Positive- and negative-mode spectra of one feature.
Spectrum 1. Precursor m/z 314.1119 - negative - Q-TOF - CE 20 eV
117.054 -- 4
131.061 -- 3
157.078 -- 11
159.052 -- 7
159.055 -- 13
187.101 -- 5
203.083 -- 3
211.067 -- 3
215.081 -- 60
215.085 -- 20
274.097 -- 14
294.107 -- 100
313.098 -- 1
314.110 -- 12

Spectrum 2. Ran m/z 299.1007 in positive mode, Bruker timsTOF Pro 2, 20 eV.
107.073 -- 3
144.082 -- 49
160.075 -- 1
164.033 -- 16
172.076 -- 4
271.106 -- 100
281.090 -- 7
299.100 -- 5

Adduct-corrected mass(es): 315.1192 from 314.1119 as [M-H]-, 315.1200 from 299.1007 as [M+H-NH3]+.
Which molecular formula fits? C14H16F3N3O2. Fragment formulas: from the [M+H-NH3]+ precursor, 281.090 C14H12F3N2O+, 271.106 C13H14F3N2O+, 164.033 C6H5F3NO+. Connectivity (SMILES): Cc1cccc(NC2CCN(CC(F)(F)F)C2=O)c1C(N)=O.
